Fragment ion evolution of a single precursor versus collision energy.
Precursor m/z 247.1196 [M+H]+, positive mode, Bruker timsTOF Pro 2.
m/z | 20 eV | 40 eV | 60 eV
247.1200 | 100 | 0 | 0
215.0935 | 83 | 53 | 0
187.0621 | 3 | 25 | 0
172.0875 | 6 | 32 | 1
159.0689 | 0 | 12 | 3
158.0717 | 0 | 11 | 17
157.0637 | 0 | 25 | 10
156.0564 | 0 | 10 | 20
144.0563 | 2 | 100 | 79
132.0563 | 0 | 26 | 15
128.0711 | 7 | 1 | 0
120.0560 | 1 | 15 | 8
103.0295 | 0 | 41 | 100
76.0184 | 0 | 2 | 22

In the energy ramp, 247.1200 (C12H15N4O2+) starts as the base peak and 103.0295 (C6H3N2+) ends as it.
1. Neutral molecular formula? C12H14N4O2
2. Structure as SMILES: COC(=O)N1CCC(Nc2ccc(C#N)cn2)C1
3. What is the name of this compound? methyl 3-[(5-cyanopyridin-2-yl)amino]pyrrolidine-1-carboxylate
